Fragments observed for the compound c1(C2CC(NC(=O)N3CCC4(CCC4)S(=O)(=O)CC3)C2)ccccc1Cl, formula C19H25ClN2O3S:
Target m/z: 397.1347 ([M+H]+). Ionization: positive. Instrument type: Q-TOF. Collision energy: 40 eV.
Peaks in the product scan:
(190.0900,1.00) (C8H16NO2S+),(122.0274,0.98) (C3H8NO2S+),
(104.0171,0.20) (C3H6NOS+),(110.0273,0.11),
(97.0896,0.08) (C6H11N+),(268.1437,0.04),
(82.0658,0.04) (C5H8N+)
